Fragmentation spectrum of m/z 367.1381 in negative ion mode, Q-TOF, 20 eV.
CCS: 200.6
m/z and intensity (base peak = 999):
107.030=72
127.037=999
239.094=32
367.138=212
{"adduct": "[M-H]-", "candidate_formulas": "C20H18F2N4O (+1.4 ppm), C17H19F3N4O2 (-1.7 ppm), C12H25FN6O2S2 (-2.9 ppm), C20H21FN4S (-4.7 ppm), C11H24N6O6S (-6.6 ppm); 92 CHNOPSFCl formulas within 10 ppm", "formula": "C20H18F2N4O", "groups": "amide, benzene ring, aryl fluoride", "smiles": "Cc1cc(F)c(C(=O)Nc2ccc(-c3nnc4n3CCCC4)cc2)c(F)c1"}
